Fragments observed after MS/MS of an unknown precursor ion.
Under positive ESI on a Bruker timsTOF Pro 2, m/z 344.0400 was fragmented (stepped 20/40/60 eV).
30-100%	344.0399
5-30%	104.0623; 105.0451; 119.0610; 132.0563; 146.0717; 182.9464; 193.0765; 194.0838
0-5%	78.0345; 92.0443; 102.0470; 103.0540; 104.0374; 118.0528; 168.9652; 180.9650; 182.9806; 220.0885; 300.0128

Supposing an [M+H]+ ion, M works out to 344.0400 - 1.0073 = 343.0327 Da.
Elemental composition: C16H14BrN3O, +2.0 ppm, RDBE 11.
Going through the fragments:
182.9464 C7H4BrO+, loss of C9H11N3
180.9650 C8H6Br+, loss of C8H9N3O
168.9652 C7H6Br+, loss of C9H9N3O
146.0717 C8H8N3+, loss of C8H7BrO
132.0563 C7H6N3+, loss of C9H9BrO
119.0610 C7H7N2+, loss of C9H8BrNO
105.0451 C6H5N2+, loss of C10H10BrNO
104.0623 C8H8+, loss of C8H7BrN3O
102.0470 C8H6+, loss of C8H9BrN3O
Likely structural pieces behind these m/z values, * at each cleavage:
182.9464 *OC(*)c1ccccc1Br
180.9650 *CC(*)c1ccccc1Br
168.9652 *C(*)c1ccccc1Br
105.0451 *c1ccc(C#N)nc1
Hence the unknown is N#Cc1ccc(N2CCOC(c3ccccc3Br)C2)cn1, corresponding to C16H14BrN3O.
